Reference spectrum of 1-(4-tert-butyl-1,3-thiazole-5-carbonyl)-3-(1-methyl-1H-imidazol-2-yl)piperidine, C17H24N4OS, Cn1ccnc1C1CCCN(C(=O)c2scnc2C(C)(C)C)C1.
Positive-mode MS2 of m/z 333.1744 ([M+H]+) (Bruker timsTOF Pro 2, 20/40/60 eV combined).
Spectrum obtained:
- S (> 30 %): 140.053 [C7H10NS+]	168.048 [C8H10NOS+]	333.175 [C17H25N4OS+]
- M (5–30 %): 96.081 [C6H10N+]	113.042	192.114 [C10H14N3O+]
CCS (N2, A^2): 176.9
